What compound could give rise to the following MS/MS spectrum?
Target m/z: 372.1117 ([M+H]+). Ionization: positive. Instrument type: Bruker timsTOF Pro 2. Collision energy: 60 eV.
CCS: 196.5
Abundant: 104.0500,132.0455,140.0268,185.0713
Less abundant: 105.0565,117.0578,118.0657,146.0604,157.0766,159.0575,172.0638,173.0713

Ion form [M+H]+; neutral M computed as 372.1117 - 1.0073 = 371.1044.
Accurate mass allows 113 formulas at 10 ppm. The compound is C19H18ClN3O3 (+2.0 ppm, 12 rings plus double bonds).
Consistent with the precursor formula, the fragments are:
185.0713 C11H9N2O+, loss of C8H10ClNO2
173.0713 C10H9N2O+, loss of C9H10ClNO2
157.0766 C10H9N2+, loss of C9H10ClNO3
146.0604 C9H8NO+, loss of C10H11ClN2O2
140.0268 C7H7ClN+, loss of C12H12N2O3
132.0455 C8H6NO+, loss of C11H13ClN2O2
118.0657 C8H8N+, loss of C11H11ClN2O3
117.0578 C8H7N+, loss of C11H12ClN2O3
104.0500 C7H6N+, loss of C12H13ClN2O3
Fragment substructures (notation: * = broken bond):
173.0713 *NC1CCN(c2ccc(*)cc2)C1=O
140.0268 *CN(*)c1ccc(Cl)cc1
132.0455 *Cc1nc2cc(*)ccc2o1
Taken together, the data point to COCc1nc2cc(NC3CCN(c4ccc(Cl)cc4)C3=O)ccc2o1 (C19H18ClN3O3).
